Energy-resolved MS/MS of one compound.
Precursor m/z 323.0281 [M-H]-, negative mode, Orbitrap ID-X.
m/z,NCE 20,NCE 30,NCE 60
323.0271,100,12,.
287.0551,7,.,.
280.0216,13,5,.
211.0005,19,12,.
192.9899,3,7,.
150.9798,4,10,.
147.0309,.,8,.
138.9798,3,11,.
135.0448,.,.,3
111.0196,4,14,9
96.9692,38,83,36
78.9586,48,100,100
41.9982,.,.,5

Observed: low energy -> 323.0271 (C9H12N2O9P-) base peak; high energy -> 78.9586 (O3P-) base peak.
Q: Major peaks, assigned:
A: 280.0216 C8H11NO8P-, 150.9798 C3H4O5P-, 138.9798 C2H4O5P-, 111.0196 C4H3N2O2-, 96.9692 H2O4P-, 78.9586 O3P-
Q: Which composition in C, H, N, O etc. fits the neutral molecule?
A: C9H13N2O9P
Q: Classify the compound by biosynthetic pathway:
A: Carbohydrates; Nucleosides
Q: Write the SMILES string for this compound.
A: O=c1ccn(C2OC(COP(=O)(O)O)C(O)C2O)c(=O)[nH]1
Q: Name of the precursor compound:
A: Uridine 5'-monophosphate
Q: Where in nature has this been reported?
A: Homo sapiens, Caenorhabditis elegans, Escherichia coli
